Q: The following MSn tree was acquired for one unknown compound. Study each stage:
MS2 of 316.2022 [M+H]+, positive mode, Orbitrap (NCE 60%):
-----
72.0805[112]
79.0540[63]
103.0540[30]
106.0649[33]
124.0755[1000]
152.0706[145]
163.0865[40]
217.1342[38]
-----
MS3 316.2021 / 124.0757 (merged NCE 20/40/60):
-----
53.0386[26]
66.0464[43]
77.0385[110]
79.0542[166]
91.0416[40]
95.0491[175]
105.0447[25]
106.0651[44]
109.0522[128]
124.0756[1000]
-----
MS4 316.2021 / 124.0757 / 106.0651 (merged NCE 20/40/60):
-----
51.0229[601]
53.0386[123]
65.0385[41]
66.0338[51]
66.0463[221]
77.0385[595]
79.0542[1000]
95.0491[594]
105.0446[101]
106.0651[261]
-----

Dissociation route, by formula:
C18H26N3O2+, minus C11H16N2O gives C7H10NO+, minus H2O gives C7H8N+
formula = C18H25N3O2
smiles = CCc1ccnc(C(=O)N2CCC(C(=O)N3CCCC3)CC2)c1
